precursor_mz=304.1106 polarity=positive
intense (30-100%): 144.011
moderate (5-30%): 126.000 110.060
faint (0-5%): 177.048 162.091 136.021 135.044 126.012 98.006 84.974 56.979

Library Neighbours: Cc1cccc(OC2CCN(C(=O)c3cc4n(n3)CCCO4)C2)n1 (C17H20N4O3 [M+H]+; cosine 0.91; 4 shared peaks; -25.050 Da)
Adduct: [M+H]+
Neutral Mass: 303.1041
Candidate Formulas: C12H15F2N3O4 (+0.9 ppm), C15H17N3O2S (-2.7 ppm), C9H22ClN3O4S (+4.5 ppm), C23H13N (-4.9 ppm), C8H17N9S2 (-5.0 ppm); 22 CHNOPSFCl formulas within 5 ppm
Formula: C15H17N3O2S
Groups: amide, pyridine, pyrrolidine, thiazole
Smiles: Cc1ccc(OC2CCN(C(=O)c3csc(C)n3)C2)nc1
Instrument: Orbitrap ID-X
Collision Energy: 60% (normalized)
